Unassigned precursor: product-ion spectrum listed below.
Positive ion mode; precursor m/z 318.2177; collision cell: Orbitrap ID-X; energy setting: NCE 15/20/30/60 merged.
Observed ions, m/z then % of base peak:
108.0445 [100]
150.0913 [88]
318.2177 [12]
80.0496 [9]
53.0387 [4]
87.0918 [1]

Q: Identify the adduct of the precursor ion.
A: [M+H]+
Q: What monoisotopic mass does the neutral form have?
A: 317.2103
Q: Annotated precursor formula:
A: C18H28N3O2+
Q: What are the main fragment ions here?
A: 150.0913 C9H12NO+; 108.0445 C6H6NO+; 80.0496 C5H6N+; 53.0387 C4H5+
Q: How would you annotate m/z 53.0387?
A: C4H5+
Q: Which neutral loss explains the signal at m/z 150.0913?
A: C9H16N2O
Q: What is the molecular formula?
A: C18H27N3O2
Q: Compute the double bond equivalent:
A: 7
Q: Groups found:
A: amide, tertiary amine, pyridine, piperazine
Q: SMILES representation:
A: CCCOc1ccc(CN2CCN(C(=O)C3CCC3)CC2)cn1
Q: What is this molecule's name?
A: 1-CYCLOBUTANECARBONYL-4-[(6-PROPOXYPYRIDIN-3-YL)METHYL]PIPERAZINE
